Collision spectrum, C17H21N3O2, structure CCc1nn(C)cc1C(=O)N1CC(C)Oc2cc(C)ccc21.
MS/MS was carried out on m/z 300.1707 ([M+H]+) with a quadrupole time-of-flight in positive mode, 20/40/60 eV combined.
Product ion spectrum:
+++ (above 30% of base peak): m/z 300.1713 [C17H22N3O2+] / 137.0718 [C7H9N2O+]
++ (5-30%): m/z 162.0923 [C10H12NO+] / 134.0610 [C8H8NO+] / 82.0301 [C4H4NO+] / 109.0773 [C6H9N2+]
+ (below 5%): m/z 147.0687 [C9H9NO+] / 134.0973 [C9H12N+] / 146.0617 [C9H8NO+] / 107.0502 [C7H7O+]
